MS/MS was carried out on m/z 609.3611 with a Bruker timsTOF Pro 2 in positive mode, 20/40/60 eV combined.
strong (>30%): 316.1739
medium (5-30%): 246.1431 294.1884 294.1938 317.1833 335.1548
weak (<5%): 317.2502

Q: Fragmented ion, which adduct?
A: [2M+Na]+
Q: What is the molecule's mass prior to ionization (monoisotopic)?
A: 293.1852
Q: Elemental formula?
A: C14H23N5O2
